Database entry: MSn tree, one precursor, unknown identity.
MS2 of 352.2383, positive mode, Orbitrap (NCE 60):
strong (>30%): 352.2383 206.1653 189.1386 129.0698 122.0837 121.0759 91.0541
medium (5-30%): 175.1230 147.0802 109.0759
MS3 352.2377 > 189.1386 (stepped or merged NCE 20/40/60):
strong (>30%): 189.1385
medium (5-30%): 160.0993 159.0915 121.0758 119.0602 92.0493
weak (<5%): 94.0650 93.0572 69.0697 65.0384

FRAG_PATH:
C22H30N3O+ -(C10H13NO)-> C12H17N2+
Question: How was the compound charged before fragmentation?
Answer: [M+H]+
Question: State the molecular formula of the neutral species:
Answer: C22H29N3O
Question: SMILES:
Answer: Cc1cc(N2CCC(CNC(=O)CCCc3ccccc3)CC2)ccn1
